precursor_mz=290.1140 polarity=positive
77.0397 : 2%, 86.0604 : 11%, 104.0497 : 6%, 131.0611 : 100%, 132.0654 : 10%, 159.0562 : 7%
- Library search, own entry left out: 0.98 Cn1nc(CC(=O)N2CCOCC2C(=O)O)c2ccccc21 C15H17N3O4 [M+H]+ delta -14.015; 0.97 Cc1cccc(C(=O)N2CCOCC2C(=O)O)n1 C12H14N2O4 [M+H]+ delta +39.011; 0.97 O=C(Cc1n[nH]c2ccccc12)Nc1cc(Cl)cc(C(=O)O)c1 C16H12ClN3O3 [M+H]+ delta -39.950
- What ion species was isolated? [M+H]+
- Provide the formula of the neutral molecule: C14H15N3O4
- Fragmentation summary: 159.0562 C9H7N2O+; 131.0611 C8H7N2+; 86.0604 C4H8NO+
- Compute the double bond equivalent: 9
- Name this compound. 4-[2-(1H-indazol-3-yl)acetyl]morpholine-2-carboxylic acid
- Can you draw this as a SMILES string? O=C(O)C1CN(C(=O)Cc2n[nH]c3ccccc23)CCO1
- MS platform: Bruker timsTOF Pro 2
- Which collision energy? 40 eV
- CCS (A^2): 164.4
